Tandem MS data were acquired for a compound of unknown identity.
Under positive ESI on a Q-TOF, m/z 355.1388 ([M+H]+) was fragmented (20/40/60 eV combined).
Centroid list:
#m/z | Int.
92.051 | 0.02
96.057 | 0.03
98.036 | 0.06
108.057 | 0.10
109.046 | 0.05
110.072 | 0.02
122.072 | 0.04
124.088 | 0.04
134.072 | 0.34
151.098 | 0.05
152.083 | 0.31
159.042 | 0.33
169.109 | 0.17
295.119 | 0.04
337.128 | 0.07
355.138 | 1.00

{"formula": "C16H17F3N4O2", "smiles": "O=C(Cc1ccccc1C(F)(F)F)NCC1CCC(c2ncn[nH]2)O1"}
